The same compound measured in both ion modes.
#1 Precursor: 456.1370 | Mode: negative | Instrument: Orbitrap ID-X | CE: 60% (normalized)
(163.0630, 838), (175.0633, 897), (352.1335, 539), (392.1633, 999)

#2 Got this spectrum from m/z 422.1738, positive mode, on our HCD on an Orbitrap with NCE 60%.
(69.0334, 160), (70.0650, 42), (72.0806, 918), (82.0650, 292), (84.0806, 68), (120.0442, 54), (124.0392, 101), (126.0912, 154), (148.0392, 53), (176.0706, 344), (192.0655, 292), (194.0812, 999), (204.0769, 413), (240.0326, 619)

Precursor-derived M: 421.1676 from 456.1370 as [M+Cl]-; 421.1665 from 422.1738 as [M+H]+.
1. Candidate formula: C20H27N3O5S
2. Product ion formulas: from the [M+H]+ precursor, 240.0326 C10H10NO4S+; 176.0706 C10H10NO2+; 82.0650 C5H8N+; 72.0806 C4H10N+; 69.0334 C4H5O+
3. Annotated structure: CCC1Oc2ccc(S(=O)(=O)N3CCC(C(=O)N4CCCC4)CC3)cc2NC1=O
4. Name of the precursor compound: 2-ETHYL-6-{[4-(PYRROLIDINE-1-CARBONYL)PIPERIDIN-1-YL]SULFONYL}-3,4-DIHYDRO-2H-1,4-BENZOXAZIN-3-ONE
